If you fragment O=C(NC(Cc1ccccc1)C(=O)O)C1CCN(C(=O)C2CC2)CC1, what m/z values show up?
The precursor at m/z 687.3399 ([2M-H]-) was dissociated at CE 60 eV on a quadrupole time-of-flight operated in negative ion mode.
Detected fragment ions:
|mass/charge|Abundance|annotation|
|-----|-----|-----|
|84.0459|5|C4H6NO-|
|91.0555|5|C7H7-|
|103.0550|2|C8H7-|
|147.0454|12|C9H7O2-|
|152.1080|7|C9H14NO-|
|164.0720|30|C9H10NO2-|
|195.1139|29|C10H15N2O2-|
|207.1142|18|C11H15N2O2-|
|214.1236|8|C14H16NO-|
|299.1771|8|C18H23N2O2-|
|343.1664|100|C19H23N2O4-|
